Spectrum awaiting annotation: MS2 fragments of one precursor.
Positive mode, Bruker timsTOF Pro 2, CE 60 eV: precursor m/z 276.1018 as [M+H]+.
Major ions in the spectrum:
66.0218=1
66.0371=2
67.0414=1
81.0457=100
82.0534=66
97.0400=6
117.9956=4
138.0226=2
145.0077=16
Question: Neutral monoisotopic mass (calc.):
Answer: 275.0940
Question: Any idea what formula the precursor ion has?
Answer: C10H18N3O4S+
Question: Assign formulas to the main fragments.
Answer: 145.0077 C4H5N2O2S+; 82.0534 C4H6N2+; 81.0457 C4H5N2+
Question: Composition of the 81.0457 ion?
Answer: C4H5N2+
Question: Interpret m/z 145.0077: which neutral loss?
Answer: C6H13NO2
Question: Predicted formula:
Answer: C10H17N3O4S
Question: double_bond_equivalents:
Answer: 4
Question: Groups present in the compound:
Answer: ester, sulfonamide, pyrazole
Question: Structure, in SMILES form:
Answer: O(CC)C(=O)C(C)N(C)S(=O)(=O)c1cnn(C)c1
